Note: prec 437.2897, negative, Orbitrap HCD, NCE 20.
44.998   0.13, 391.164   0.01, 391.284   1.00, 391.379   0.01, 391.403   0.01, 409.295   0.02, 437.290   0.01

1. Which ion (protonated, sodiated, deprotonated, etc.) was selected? [M+HCOO]-
2. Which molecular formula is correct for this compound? C24H40O4
3. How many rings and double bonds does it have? 5
4. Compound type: Steroids and steroid derivatives / Bile acids, alcohols and derivatives
5. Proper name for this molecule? Hyodeoxycholic acid
6. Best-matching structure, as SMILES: CC(CCC(=O)O)C1CCC2C3CC(O)C4CC(O)CCC4(C)C3CCC12C
7. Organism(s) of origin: Mus musculus, Ginkgo biloba
